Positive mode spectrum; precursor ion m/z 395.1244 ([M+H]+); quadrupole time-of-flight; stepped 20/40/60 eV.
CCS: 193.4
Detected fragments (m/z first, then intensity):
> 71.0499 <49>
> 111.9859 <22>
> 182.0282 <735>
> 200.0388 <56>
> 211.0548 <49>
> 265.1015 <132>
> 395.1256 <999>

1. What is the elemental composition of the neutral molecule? C19H20F2N2O3S
2. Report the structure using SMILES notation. O=C(c1csc(C2CCCO2)n1)N1CCC(Oc2ccc(F)cc2F)CC1
